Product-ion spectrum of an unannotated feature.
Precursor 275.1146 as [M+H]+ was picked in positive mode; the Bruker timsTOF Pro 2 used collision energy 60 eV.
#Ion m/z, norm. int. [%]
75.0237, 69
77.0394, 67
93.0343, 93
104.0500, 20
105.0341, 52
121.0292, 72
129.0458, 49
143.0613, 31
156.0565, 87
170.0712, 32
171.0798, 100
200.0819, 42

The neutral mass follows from [M+H]+ as 275.1146 - 1.0073 = 274.1073 Da.
Tolerance 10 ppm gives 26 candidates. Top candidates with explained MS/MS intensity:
C10H15FN4O4 -1.5 ppm, 77%
C13H14N4O3 +2.7 ppm, 100%
C11H19N2O4P -3.4 ppm, 89%
Final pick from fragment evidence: C13H14N4O3, at +2.7 ppm, RDBE 9.
What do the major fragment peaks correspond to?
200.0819 C11H10N3O+, loss of C2H5NO2
170.0712 C10H8N3+, loss of C3H7NO3
156.0565 C9H6N3+, loss of C4H9NO3
121.0292 C7H5O2+, loss of C6H10N4O
105.0341 C7H5O+, loss of C6H10N4O2; benzoyl
104.0500 C7H6N+, loss of C6H9N3O3
93.0343 C6H5O+, loss of C7H10N4O2
77.0394 C6H5+, loss of C7H10N4O3; phenyl
75.0237 C6H3+, loss of C7H12N4O3
The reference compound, Cn1ccc(NC(=O)c2cccc(OCC(N)=O)c2)n1, has the formula C13H14N4O3.
